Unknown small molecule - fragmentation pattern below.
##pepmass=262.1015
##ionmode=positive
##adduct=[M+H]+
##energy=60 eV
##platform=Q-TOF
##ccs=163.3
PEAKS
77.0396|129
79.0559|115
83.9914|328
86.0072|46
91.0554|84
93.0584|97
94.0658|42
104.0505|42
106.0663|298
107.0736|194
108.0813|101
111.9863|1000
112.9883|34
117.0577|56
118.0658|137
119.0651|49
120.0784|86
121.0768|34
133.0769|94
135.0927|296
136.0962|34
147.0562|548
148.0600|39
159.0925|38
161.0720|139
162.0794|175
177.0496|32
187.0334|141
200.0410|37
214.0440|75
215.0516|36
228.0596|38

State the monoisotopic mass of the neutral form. 261.0936. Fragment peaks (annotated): 187.0334 C10H7N2S+, 162.0794 C9H10N2O+, 161.0720 C9H9N2O+, 135.0927 C8H11N2+, 111.9863 C4H2NOS+, 107.0736 C7H9N+, 106.0663 C7H8N+, 83.9914 C3H2NS+. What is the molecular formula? C13H15N3OS. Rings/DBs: 8. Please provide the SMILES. Cc1c(NC(=O)c2cscn2)cccc1N(C)C.
